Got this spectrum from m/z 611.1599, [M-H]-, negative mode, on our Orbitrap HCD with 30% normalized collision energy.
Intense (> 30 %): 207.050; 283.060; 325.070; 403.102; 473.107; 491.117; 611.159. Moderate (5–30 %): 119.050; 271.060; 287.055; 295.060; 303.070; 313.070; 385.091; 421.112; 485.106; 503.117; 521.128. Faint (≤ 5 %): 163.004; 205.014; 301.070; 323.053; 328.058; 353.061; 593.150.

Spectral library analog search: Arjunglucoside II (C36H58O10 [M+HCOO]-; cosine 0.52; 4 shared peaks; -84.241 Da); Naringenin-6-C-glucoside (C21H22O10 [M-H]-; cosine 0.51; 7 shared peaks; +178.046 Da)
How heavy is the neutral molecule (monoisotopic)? 612.1690
Formula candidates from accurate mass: C31H33Cl2F3O5 (+2.4 ppm), C27H32O16 (-3.0 ppm), C34H29ClF4O4 (-3.1 ppm), C41H22F2N2O2 (+3.7 ppm), C17H37N6O12PS2 (+3.8 ppm); 493 CHNOPSFCl formulas within 5 ppm
Elemental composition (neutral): C27H32O16
Which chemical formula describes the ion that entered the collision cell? C27H31O16-
What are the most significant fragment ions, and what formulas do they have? 491.117 C23H23O12-; 403.102 C20H19O9-; 325.070 C18H13O6-; 283.060 C16H11O5-; 207.050 C7H11O7-
Predicted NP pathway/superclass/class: Shikimates and Phenylpropanoids > Flavonoids
Compound: Hydroxysafflor Yellow A
Which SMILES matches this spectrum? O=C1C(=C(O)C=Cc2ccc(O)cc2)C(O)=C(C2OC(CO)C(O)C(O)C2O)C(=O)C1(O)C1OC(CO)C(O)C(O)C1O
